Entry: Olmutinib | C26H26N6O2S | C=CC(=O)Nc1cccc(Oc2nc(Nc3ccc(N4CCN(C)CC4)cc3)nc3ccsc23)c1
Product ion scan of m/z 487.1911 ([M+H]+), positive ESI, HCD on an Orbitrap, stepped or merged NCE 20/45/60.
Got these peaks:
(55.0177, 23) <C3H3O+>, (56.0493, 10) <C3H6N+>, (58.0650, 56) <C3H8N+>, (70.0649, 43) <C4H8N+>, (72.0806, 16) <C4H10N+>, (110.0598, 18) <C6H8NO+>, (117.0571, 15) <C8H7N+>, (118.0646, 11) <C8H8N+>, (119.0728, 14) <C8H9N+>, (164.0705, 12) <C9H10NO2+>, (242.0387, 14) <C12H8N3OS+>, (266.0389, 24) <C14H8N3OS+>, (268.0545, 17) <C14H10N3OS+>, (402.1040, 9), (430.1338, 9) <C23H20N5O2S+>, (487.1908, 100) <C26H27N6O2S+>
